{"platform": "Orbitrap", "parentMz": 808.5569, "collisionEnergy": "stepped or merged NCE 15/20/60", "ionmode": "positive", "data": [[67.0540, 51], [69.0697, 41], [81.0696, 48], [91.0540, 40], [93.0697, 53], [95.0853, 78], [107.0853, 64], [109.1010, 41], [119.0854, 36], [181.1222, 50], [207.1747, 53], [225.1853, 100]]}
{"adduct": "[M+NH4]+", "formula": "C45H74O11", "precursor_ion": "C45H78NO11+", "rdbe": "9", "class": "Phenylpropanoids and polyketides / Macrolides and analogues", "np_class": "Polyketides; Macrolides; Oligomycins", "smiles": "CCC1C=CC=CCC(C)C(O)C(C)(O)C(=O)C(C)C(O)C(C)C(=O)C(C)C(O)C(C)C=CC(=O)OC2C(C)C(CC1)OC1(CCC(C)C(CC(C)O)O1)C2C", "name": "Oligomycin A", "main_genus": "Streptomyces"}
